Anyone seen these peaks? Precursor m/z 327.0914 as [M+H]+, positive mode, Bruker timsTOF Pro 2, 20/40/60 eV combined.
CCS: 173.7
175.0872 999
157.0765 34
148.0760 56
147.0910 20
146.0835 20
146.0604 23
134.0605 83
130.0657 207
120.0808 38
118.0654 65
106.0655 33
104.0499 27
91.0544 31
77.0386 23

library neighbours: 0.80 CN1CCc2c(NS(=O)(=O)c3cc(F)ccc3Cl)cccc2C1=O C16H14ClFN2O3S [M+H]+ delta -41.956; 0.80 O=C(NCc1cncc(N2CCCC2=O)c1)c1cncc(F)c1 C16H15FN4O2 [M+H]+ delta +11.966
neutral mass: 326.0837
candidate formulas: C9H14N10S2 (-0.9 ppm), C16H14N4O2S (+1.2 ppm), C14H16FN2O4P (+2.9 ppm), C12H20ClFN2O3S (-8.0 ppm), C16H19FO2S2 (+9.4 ppm); 82 CHNOPSFCl formulas within 10 ppm
formula: C16H14N4O2S
precursor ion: C16H15N4O2S+
fragments: 175.0872 C10H11N2O+; 148.0760 C9H10NO+; 134.0605 C8H8NO+; 130.0657 C9H8N+; 118.0654 C8H8N+
diagnostic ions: 77.0386 = phenyl
smiles: O=C1NCCN(Cc2nc(-c3cccs3)no2)c2ccccc21
name: 1-{[3-(thiophen-2-yl)-1,2,4-oxadiazol-5-yl]methyl}-2,3,4,5-tetrahydro-1H-1,4-benzodiazepin-5-one
